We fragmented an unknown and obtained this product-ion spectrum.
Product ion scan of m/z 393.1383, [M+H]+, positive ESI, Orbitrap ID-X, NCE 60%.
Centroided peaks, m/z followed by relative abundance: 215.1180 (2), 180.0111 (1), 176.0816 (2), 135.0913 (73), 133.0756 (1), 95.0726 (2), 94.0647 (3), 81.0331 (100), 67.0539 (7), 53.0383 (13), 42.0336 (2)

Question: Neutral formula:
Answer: C21H20N4O2S
Question: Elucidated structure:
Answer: Cn1nc(CN(Cc2ccco2)C(=O)c2nc3ccccc3s2)c2c1CCC2
